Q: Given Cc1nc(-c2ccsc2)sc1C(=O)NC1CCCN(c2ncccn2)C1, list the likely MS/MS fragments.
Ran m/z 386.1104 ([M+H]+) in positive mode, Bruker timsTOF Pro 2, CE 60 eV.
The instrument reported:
# tall (>30%)
179.9942; 138.9673
# medium (5-30%)
207.9893; 181.9900; 162.1027; 134.0715; 108.0559; 70.9951
